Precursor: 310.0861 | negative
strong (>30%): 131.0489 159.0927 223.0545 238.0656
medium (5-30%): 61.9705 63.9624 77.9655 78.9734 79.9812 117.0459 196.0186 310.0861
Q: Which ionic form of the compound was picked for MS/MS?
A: [M-H]-
Q: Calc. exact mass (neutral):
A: 311.0940
Q: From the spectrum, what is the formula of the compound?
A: C13H17N3O4S
Q: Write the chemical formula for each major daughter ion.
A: 238.0656 C10H12N3O2S-; 223.0545 C10H11N2O2S-; 159.0927 C10H11N2-
Q: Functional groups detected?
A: carboxylic acid, sulfonamide, benzene ring, pyrazole
Q: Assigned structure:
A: CC(NS(=O)(=O)c1ccc2c(cnn2C(C)C)c1)C(=O)O
Q: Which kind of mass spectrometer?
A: Orbitrap ID-X, MSn scans merged into one pseudo-MS2
Q: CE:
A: NCE 20/30/40/60 merged
